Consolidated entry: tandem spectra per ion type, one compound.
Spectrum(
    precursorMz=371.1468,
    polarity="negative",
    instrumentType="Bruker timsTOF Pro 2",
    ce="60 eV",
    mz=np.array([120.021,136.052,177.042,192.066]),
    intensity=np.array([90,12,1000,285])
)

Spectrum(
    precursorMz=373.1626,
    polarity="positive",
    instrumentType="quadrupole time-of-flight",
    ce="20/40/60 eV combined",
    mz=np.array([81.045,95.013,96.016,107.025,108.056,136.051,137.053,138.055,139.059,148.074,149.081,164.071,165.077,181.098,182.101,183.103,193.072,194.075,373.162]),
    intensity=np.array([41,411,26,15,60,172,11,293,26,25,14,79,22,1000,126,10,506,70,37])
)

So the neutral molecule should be 372.1541 from 371.1468 as [M-H]-, 372.1553 from 373.1626 as [M+H]+.
{"formula": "C17H20N6O4", "fragments": "from the [M+H]+ precursor, 193.072 C8H9N4O2+; 181.098 C9H13N2O2+; 164.071 C9H10NO2+; 138.055 C7H8NO2+; 95.013 C5H3O2+", "smiles": "Cn1c(=O)c2[nH]c(CN3CCN(C(=O)c4ccco4)CC3)nc2n(C)c1=O", "name": "8-{[4-(furan-2-carbonyl)piperazin-1-yl]methyl}-1,3-dimethyl-2,3,6,7-tetrahydro-1H-purine-2,6-dione"}
